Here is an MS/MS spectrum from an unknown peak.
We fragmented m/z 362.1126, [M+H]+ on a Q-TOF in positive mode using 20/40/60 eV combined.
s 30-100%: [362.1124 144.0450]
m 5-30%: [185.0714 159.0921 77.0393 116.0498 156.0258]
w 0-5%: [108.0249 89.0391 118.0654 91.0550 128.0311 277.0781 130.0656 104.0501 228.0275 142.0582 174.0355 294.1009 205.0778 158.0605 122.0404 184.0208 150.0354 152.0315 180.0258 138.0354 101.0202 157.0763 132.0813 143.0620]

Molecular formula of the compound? C18H14F3N3O2
What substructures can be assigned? amide, benzene ring, pyrazole, aryl fluoride
Please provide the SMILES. Cc1nn(-c2ccccc2)cc1C(=O)Nc1ccc(F)cc1OC(F)F
